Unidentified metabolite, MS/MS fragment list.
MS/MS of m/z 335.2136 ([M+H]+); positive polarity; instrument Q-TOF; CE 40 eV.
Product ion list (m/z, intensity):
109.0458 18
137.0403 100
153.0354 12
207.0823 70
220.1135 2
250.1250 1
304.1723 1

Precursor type [M+H]+; M(neutral) = 335.2136 - 1.0073 = 334.2063 Da.
20 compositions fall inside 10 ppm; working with C19H27FN2O2 (+2.0 ppm; RDBE 7).
Proposed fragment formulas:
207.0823 C12H12FO2+, loss of C7H16N2
153.0354 C8H6FO2+, loss of C11H22N2
137.0403 C8H6FO+, loss of C11H22N2O
109.0458 C7H6F+, loss of C12H22N2O2; fluorobenzyl
Portions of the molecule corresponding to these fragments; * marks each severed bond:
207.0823 *C(=O)c1ccc(F)c(COCC2CC2)c1
153.0354 *OCc1cc(C(*)=O)ccc1F
109.0458 *Cc1cc(*)ccc1F
Taken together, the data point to c1(F)ccc(C(=O)N2CCCC(CNC)C2)cc1COCC1CC1 (C19H27FN2O2).
